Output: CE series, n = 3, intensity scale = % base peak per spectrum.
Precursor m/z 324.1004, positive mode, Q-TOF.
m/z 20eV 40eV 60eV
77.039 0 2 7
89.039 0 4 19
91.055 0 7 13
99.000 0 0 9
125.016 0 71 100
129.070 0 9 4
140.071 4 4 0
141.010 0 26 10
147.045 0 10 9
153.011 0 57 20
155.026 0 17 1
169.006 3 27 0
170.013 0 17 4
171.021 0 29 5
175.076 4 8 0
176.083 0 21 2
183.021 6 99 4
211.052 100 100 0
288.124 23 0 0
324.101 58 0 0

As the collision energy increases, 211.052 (C11H12ClO2+) gives way to 125.016 (C7H6Cl+) as the dominant ion.
1. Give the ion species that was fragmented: [M+H]+
2. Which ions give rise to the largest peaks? 288.124 C16H18NO4+; 211.052 C11H12ClO2+; 183.021 C9H8ClO2+; 171.021 C8H8ClO2+; 170.013 C8H7ClO2+; 169.006 C8H6ClO2+; 155.026 C8H8ClO+; 153.011 C8H6ClO+
3. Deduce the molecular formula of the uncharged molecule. C16H18ClNO4
4. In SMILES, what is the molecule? CC1CC(=O)N(CCc2cc(Cl)c3c(c2)OCCCO3)C1=O
